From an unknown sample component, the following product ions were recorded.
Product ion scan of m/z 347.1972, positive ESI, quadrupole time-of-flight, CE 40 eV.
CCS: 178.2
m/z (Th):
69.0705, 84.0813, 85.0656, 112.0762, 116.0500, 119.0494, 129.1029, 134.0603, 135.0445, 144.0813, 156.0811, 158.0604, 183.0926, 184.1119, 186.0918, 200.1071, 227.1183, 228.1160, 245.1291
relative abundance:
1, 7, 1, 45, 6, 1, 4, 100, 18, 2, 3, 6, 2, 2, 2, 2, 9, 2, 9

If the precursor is [M+H]+, then M = 347.1972 - 1.0073 = 346.1899 Da.
Mass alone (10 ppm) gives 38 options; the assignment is C19H26N2O4, error +1.9 ppm, RDBE 8.
Which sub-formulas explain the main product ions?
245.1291 C14H17N2O2+, loss of C5H10O2
227.1183 C14H15N2O+, loss of C5H12O3
158.0604 C10H8NO+, loss of C9H19NO3
135.0445 C8H7O2+, loss of C11H20N2O2
134.0603 C8H8NO+, loss of C11H19NO3
129.1029 C6H13N2O+, loss of C13H14O3
116.0500 C8H6N+, loss of C11H21NO4
112.0762 C6H10NO+, loss of C13H17NO3
84.0813 C5H10N+, loss of C14H17NO4; tetrahydropyridinium (piperidine type)
Bond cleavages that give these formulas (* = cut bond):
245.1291 *Cc1ccccc1C(=O)NC1CCC(=O)NC1C
135.0445 *OCc1ccccc1C(*)=O
134.0603 *Cc1ccccc1C(=O)N*
129.1029 *NC1CCC(=O)NC1C
Best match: CC1NC(=O)CCC1NC(=O)c1ccccc1COC1CCOCC1 [C19H26N2O4]
